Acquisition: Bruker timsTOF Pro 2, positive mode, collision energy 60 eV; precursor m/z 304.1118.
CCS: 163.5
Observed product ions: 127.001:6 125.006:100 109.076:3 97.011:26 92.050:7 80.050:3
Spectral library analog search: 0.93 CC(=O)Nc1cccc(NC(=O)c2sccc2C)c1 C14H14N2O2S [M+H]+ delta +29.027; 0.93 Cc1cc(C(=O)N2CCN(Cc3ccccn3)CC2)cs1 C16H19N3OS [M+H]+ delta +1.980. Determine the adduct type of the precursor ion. [M+H]+. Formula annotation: C15H17N3O2S. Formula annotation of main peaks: 125.006 C6H5OS+, 97.011 C5H5S+, 92.050 C6H6N+. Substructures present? amide, pyridine, thiophene. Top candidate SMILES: Cc1ccsc1C(=O)NCCC(=O)NCc1cccnc1.
